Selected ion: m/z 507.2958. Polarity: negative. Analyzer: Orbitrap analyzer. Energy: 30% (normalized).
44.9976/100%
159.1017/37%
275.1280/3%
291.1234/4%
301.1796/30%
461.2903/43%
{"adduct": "[M+HCOO]-", "candidate_formulas": "C27H42O6 (-1.2 ppm), C24H34N10 (+1.7 ppm), C18H41F3N6O2S (+2.6 ppm), C20H42N6O4S (-2.7 ppm); 33 CHNOPSFCl formulas within 5 ppm", "formula": "C27H42O6", "class": "Lipids and lipid-like molecules / Steroids and steroid derivatives", "np_class": "Terpenoids / Steroids", "name": "Podecdysone B", "smiles": "CC(C)(O)CCC(O)C(C)(O)C1CC=C2C3=C(CCC21C)C1(C)CC(O)C(O)CC1C(=O)C3"}
